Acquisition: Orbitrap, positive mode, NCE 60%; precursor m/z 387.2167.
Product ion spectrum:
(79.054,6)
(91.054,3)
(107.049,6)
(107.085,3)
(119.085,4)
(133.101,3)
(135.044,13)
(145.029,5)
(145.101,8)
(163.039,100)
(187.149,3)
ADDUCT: [M+H-H2O]+
FORMULA: C23H32O6
SMILES: CC=CC=CC=CC(=O)OC1C=C(CO)C(O)(C(=O)O)C2(C)CCCC(C)(C)C12
NAME: Ustusoic acid A
REPORTED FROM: Aspergillus ustus
